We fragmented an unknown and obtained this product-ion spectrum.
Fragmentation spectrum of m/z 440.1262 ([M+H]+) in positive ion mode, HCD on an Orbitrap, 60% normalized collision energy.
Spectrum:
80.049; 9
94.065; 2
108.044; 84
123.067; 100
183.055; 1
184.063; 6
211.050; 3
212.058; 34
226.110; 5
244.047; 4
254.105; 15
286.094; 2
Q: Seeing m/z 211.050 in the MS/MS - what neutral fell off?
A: C10H15NO3S
Q: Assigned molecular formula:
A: C22H21N3O5S
Q: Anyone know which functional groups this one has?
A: lactam; methoxy; aniline nitrogen; sulfonamide; benzene ring; pyridine
Q: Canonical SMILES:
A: CCCN1C(=O)c2cc(S(=O)(=O)Nc3ccccc3OC)ccc2Oc2cccnc21
